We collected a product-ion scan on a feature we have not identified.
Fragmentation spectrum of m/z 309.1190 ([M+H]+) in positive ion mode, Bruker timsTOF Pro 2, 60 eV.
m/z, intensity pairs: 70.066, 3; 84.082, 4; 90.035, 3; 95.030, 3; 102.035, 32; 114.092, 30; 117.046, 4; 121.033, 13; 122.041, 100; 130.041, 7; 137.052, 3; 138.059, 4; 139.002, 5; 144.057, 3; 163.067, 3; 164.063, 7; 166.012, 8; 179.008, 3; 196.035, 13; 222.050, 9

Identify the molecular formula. C14H17FN4OS
Which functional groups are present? tertiary amine; thioether; benzene ring; morpholine; aryl fluoride
SMILES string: Fc1ccccc1-c1nnc(SCCN2CCOCC2)[nH]1
Name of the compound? 4-(2-{[5-(2-fluorophenyl)-4H-1,2,4-triazol-3-yl]sulfanyl}ethyl)morpholine
